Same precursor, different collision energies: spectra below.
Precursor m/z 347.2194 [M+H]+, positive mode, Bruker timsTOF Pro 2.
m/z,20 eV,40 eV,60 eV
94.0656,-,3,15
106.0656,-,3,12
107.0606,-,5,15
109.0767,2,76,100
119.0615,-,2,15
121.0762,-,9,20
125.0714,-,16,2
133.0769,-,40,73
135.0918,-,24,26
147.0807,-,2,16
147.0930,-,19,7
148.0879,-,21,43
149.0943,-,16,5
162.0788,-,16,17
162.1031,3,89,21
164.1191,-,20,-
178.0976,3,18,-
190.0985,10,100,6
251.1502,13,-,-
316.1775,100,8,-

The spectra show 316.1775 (C16H22N5O2+) as the strongest signal at low energy, with 109.0767 (C6H9N2+) taking its place at high energy.
Note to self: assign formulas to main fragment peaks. 316.1775 C16H22N5O2+, 251.1502 C12H19N4O2+, 190.0985 C10H12N3O+, 178.0976 C9H12N3O+, 164.1191 C9H14N3+, 162.1031 C9H12N3+, 148.0879 C8H10N3+, 147.0930 C9H11N2+. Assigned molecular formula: C17H26N6O2. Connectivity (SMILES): c1nn(C)c(C)c1C1C(NCc2noc(C(C)(C)C)n2)CC(=O)N1C.
